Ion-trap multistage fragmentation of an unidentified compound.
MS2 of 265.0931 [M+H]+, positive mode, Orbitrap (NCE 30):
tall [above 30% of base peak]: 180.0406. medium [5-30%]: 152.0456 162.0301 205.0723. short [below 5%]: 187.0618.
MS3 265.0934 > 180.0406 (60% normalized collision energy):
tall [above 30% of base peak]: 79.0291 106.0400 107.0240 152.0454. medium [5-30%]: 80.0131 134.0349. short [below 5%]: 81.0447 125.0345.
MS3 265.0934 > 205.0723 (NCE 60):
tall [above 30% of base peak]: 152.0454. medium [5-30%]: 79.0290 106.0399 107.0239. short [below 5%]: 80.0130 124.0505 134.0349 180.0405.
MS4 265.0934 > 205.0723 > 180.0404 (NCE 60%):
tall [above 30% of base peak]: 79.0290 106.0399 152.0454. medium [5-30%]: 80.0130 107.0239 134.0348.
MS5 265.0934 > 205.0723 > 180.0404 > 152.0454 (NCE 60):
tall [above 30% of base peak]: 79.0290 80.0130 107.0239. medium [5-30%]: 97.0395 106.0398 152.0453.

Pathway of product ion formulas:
C11H13N4O4+ -(C2H4O2)-> C9H9N4O2+
Anyone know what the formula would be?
C11H12N4O4
Enter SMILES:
COC(=O)C(C)NC(=O)c1ccc2[nH]c(=O)[nH]c2n1
